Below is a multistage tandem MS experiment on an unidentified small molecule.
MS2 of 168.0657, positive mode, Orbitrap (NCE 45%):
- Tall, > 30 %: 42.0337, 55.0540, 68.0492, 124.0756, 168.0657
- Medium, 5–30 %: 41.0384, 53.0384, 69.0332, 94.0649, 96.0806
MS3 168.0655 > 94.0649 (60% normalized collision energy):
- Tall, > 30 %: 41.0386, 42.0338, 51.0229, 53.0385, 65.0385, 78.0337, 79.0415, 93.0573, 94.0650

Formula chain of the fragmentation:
C8H10NO3+ -(C2H2O3)-> C6H8N+
1. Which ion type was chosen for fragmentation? [M+H]+
2. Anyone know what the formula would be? C8H9NO3
3. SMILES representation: C(=O)(O)c1oc(C2CC2)nc1C
